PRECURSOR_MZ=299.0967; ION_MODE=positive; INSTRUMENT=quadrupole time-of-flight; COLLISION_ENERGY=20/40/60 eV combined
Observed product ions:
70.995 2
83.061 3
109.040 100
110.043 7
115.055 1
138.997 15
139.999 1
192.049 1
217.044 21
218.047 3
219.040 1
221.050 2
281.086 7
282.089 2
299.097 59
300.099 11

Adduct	[M+H]+
Formula	C15H14N4OS
Smiles	Cn1nccc1C(=O)Nc1nc(Cc2ccccc2)cs1
